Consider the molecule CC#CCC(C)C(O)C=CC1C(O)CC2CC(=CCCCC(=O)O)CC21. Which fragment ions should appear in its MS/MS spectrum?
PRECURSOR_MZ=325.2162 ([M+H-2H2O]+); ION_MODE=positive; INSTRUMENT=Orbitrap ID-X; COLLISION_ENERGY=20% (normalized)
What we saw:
strong (>30%): 325.2157 [C22H29O2+] 159.1167 [C12H15+]
medium (5-30%): 183.1166 [C14H15+] 197.1323 [C15H17+] 145.1011 [C11H13+] 157.1010 [C12H13+] 307.2054 [C22H27O+] 289.1949 [C22H25+]
